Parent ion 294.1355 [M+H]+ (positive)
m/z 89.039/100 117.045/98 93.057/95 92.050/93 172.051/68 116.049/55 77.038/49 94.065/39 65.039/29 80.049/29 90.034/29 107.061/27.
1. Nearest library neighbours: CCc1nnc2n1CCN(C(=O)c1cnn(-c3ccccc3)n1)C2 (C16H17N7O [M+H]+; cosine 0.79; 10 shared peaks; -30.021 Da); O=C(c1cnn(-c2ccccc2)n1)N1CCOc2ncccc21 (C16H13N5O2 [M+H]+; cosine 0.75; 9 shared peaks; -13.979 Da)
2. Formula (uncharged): C16H15N5O
3. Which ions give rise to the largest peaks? 172.051 C9H6N3O+, 117.045 C7H5N2+, 93.057 C6H7N+, 92.050 C6H6N+, 77.038 C6H5+
4. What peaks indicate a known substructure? 77.038 = phenyl
5. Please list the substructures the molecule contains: amide; benzene ring; pyridine
6. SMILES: CN(Cc1cccnc1)C(=O)c1cnn(-c2ccccc2)n1
7. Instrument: Bruker timsTOF Pro 2
8. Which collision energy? 60 eV
9. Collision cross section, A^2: 177.0
